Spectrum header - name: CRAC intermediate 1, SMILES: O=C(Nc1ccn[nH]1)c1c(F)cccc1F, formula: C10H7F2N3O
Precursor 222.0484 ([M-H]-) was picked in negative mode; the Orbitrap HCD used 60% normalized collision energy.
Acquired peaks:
strong (>30%): 93.0142 108.0199
medium (5-30%): 41.9981 52.0188 73.0079 113.0204
